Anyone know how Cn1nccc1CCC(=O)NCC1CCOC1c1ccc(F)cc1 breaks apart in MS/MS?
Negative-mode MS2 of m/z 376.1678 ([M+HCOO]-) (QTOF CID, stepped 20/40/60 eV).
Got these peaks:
152.0829 38; 330.1627 100
Ion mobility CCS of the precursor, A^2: 190.1
